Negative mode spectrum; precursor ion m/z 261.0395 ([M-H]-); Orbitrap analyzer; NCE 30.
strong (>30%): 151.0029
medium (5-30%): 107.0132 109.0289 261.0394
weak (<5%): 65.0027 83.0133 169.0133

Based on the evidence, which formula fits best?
C13H10O6
Origin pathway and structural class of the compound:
Polyketides > Phloroglucinols
What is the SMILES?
O=C(c1ccc(O)c(O)c1)c1c(O)cc(O)cc1O
Compound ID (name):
Maclurin
Predominant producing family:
Clusiaceae
